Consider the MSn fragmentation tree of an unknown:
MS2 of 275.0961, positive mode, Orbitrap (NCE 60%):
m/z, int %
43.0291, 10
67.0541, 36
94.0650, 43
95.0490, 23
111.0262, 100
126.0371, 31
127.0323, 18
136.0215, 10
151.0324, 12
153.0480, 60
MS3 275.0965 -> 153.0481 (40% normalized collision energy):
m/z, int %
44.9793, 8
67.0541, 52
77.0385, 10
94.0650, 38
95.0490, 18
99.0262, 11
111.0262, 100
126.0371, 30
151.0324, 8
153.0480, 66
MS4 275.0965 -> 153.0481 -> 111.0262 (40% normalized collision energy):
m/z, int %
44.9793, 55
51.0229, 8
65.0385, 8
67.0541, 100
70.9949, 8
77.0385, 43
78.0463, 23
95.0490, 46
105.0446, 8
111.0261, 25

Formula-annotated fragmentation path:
C13H15N4OS+ -(C6H6N2O)-> C7H9N2S+ -(CH2N2)-> C6H7S+
- What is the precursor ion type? [M+H]+
- Which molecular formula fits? C13H14N4OS
- Can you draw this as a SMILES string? Nc1nc2c(s1)CC(NC(=O)c1ccncc1)CC2
